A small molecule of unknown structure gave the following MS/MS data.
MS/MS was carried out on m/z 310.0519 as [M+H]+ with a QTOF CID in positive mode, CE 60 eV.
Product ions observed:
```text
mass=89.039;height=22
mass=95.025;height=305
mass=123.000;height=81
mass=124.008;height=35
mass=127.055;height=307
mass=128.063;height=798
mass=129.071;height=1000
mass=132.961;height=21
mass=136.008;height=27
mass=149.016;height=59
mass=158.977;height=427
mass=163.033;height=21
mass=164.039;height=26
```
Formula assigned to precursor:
C14H14Cl2N3O+
Dominant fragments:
158.977 C7H5Cl2+, 149.016 C9H6Cl+, 129.071 C10H9+, 128.063 C10H8+, 127.055 C10H7+, 124.008 C7H5Cl+, 123.000 C7H4Cl+
Looking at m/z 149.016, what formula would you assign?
C9H6Cl+
If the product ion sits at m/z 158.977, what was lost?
C7H9N3O
Anyone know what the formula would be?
C14H13Cl2N3O
How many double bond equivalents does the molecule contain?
9
Give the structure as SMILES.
c1(C(=O)NC2CC(c3ccc(Cl)c(Cl)c3)C2)cc[nH]n1
